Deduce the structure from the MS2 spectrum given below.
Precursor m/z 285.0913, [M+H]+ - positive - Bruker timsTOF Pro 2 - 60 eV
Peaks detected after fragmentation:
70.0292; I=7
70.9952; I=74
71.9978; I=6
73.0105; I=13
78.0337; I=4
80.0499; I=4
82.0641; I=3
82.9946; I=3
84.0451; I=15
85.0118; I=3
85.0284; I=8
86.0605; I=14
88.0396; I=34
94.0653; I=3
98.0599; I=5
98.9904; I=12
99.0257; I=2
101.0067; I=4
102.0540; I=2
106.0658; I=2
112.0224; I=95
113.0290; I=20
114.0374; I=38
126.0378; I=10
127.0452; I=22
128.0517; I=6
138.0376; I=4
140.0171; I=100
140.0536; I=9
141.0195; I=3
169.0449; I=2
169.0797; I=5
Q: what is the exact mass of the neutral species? 284.0831
Neutral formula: C12H16N2O4S
Which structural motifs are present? carboxylic acid, amide, morpholine, thiazole
Report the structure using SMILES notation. Cc1nc(C)c(C(=O)N2CCOC(CC(=O)O)C2)s1
Which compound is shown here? 2-[4-(2,4-dimethyl-1,3-thiazole-5-carbonyl)morpholin-2-yl]acetic acid
